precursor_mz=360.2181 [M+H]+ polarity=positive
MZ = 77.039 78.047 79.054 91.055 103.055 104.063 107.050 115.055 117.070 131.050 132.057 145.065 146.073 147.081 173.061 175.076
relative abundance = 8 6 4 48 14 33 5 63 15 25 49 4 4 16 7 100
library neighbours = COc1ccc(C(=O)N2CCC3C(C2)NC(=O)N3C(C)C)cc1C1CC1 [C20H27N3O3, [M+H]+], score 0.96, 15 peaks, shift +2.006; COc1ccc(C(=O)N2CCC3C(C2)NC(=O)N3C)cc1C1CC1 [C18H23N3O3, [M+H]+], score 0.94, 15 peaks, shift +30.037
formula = C21H29NO4
precursor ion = C21H30NO4+
rdbe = 8
smiles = CCOC1CC(NC(=O)c2ccc(OC)c(C3CC3)c2)C12CCOCC2
name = 3-cyclopropyl-N-[(1R,3R)-3-ethoxy-7-oxaspiro[3.5]nonan-1-yl]-4-methoxybenzamide
instrument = Bruker timsTOF Pro 2
collision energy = 60 eV
